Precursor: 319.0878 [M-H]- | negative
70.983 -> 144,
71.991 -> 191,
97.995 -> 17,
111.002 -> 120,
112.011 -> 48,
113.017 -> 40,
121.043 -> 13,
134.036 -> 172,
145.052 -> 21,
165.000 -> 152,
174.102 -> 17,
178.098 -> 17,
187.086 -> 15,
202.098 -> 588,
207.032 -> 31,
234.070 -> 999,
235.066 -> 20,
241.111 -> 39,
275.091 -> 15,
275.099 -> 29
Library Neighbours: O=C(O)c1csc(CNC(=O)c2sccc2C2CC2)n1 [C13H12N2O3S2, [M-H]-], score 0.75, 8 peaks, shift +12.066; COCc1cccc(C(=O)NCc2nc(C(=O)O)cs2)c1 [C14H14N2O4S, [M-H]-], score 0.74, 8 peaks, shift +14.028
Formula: C14H16N4O3S
Smiles: O=C(O)c1csc(CNC(=O)c2ccnn2C2CCCC2)n1
Instrument: Bruker timsTOF Pro 2
Collision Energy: 40 eV
Ccs: 186.8
